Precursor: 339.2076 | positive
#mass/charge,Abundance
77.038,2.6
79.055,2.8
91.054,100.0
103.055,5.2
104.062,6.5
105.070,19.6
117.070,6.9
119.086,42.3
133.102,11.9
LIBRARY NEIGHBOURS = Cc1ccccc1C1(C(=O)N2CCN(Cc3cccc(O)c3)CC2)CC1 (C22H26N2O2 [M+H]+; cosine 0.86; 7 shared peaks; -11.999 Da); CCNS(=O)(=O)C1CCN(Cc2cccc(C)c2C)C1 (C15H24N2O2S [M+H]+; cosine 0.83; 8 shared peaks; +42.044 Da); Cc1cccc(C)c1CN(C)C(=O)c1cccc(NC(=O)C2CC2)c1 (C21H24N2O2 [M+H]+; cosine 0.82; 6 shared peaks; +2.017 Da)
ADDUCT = [M+H]+
FORMULA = C21H26N2O2
FRAGMENTS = 133.102 C10H13+, 119.086 C9H11+, 117.070 C9H9+, 105.070 C8H9+, 104.062 C8H8+, 103.055 C8H7+, 91.054 C7H7+
GROUPS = amide, benzene ring
SMILES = CCc1ccc(CCC(=O)NC(C)C(=O)NCc2ccccc2)cc1
INSTRUMENT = Bruker timsTOF Pro 2
COLLISION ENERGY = 60 eV
CCS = 184.5
